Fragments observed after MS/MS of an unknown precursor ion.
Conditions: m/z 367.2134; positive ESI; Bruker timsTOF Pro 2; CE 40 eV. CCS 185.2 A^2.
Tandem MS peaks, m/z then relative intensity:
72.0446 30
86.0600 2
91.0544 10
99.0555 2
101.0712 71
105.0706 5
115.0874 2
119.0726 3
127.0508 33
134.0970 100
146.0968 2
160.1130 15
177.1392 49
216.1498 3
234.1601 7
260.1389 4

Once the [M+H]+ adduct is accounted for, M = 367.2134 - 1.0073 = 366.2061 Da.
Candidate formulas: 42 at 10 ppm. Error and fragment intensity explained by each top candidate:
C21H26N4O2 +1.5 ppm, 100%
C18H27FN4O3 -1.6 ppm, 100%
C19H31N2O3P -3.0 ppm, 97%
C18H30N4O2S -7.7 ppm, 100%
Fragment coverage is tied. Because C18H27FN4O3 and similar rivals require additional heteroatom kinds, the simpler C21H26N4O2 is chosen (+1.5 ppm; RDBE 11).
Fragment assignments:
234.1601 C13H20N3O+, loss of C8H7NO
177.1392 C11H17N2+, loss of C10H10N2O2
160.1130 C11H14N+, loss of C10H13N3O2
134.0970 C9H12N+, loss of C12H15N3O2
127.0508 C5H7N2O2+, loss of C16H20N2
105.0706 C8H9+, loss of C13H18N4O2
101.0712 C4H9N2O+, loss of C17H18N2O
91.0544 C7H7+, loss of C14H20N4O2; benzyl/tropylium
72.0446 C3H6NO+, loss of C18H21N3O
Annotation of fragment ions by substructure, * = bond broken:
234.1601 *NCC(=O)N1CCN(C)CC1c1ccccc1
177.1392 *N1CCN(C)CC1c1ccccc1
160.1130 *CCN(C)CC(*)c1ccccc1
134.0970 *C(CN(*)C)c1ccccc1
Annotated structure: 1-benzyl-3-[2-(4-methyl-2-phenylpiperazin-1-yl)-2-oxoethyl]urea (C21H26N4O2), CN1CCN(C(=O)CNC(=O)NCc2ccccc2)C(c2ccccc2)C1
Similar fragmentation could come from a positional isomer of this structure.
